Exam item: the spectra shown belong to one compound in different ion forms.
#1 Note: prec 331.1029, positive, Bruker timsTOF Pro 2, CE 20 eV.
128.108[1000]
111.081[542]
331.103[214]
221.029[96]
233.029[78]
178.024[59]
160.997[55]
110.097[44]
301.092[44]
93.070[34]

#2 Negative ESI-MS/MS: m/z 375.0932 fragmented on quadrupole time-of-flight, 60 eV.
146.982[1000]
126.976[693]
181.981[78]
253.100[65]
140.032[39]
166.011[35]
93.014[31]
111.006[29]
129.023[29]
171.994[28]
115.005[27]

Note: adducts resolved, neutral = 330.0956 from 331.1029 as [M+H]+, 330.0950 from 375.0932 as [M+HCOO]-.
Formula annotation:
C15H17ClF2N2O2
Major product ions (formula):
from the [M+HCOO]- precursor, 181.981 C8H2ClFNO-; 166.011 C8H2F2NO-; 146.982 C6H2ClF2-; 140.032 C7H4F2N-; 93.014 C6H2F-
Structure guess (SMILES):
Fc1cc(CNC(=O)NC2CC23CCOCC3)c(F)cc1Cl
